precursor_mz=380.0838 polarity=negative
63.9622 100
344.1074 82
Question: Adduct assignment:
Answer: [M+Cl]-
Question: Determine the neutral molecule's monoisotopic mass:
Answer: 345.1147
Question: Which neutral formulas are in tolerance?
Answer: C17H19N3O3S (-0.9 ppm), C9H21ClFN7O2S (-1.7 ppm), C14H17F2N3O5 (+2.2 ppm), C12H19F4N3O2S (+2.9 ppm); 36 CHNOPSFCl formulas within 5 ppm
Question: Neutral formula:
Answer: C17H19N3O3S
Question: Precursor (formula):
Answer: C17H19ClN3O3S-
Question: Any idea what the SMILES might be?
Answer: Cc1cccc(CS(=O)(=O)NCc2ccc(-c3ccnn3C)o2)c1
Question: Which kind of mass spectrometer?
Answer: Orbitrap ID-X
Question: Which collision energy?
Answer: NCE 15/20/60 merged
